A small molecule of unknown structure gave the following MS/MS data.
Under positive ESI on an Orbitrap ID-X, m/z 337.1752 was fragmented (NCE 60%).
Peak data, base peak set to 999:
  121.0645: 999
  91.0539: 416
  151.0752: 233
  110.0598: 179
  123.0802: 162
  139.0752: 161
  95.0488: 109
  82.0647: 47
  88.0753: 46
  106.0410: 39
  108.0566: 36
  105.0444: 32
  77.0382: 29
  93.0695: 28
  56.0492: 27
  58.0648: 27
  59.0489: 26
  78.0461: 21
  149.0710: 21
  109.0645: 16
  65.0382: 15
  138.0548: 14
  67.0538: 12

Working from [M+H]+: M = 337.1752 - 1.0073 = 336.1679 Da.
Candidates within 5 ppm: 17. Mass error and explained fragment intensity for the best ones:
C11H25N6O4P +1.3 ppm, 98%
C17H24N2O5 -1.8 ppm, 100%
C10H21FN8O4 +2.8 ppm, 98%
C10H24N8O3S -3.8 ppm, 98%
Rather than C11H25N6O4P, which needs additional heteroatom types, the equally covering C17H24N2O5 is selected (-1.8 ppm, RDBE 7).
Main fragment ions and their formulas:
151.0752 C9H11O2+, loss of C8H14N2O3
123.0802 C8H11O+, loss of C9H14N2O4
121.0645 C8H9O+, loss of C9H16N2O4
110.0598 C6H8NO+, loss of C11H17NO4
91.0539 C7H7+, loss of C10H18N2O5; benzyl/tropylium
Answer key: N-(2,5-DIMETHOXYBENZYL)-1-(2-METHOXYETHYL)-5-OXO-3-PYRROLIDINECARBOXAMIDE (C17H24N2O5); SMILES COCCN1CC(C(=O)NCc2cc(OC)ccc2OC)CC1=O
